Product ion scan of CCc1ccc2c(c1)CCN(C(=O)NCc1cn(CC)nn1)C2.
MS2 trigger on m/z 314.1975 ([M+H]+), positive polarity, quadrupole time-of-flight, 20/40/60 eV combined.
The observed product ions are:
82.0660,4
105.0709,9 = C8H9+
110.0721,4 = C5H8N3+
115.0552,9 = C9H7+
116.0570,5
117.0709,10 = C9H9+
130.0741,8
133.0894,4 = C9H11N+
133.1023,9 = C10H13+
142.0664,22 = C10H8N+
145.1025,13 = C11H13+
153.0782,66 = C6H9N4O+
159.0686,6
160.0769,13 = C10H10NO+
162.1289,100 = C11H16N+
170.0972,8 = C12H12N+
188.1078,21 = C12H14NO+
314.1982,5 = C17H24N5O+
Ion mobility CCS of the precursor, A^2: 183.4
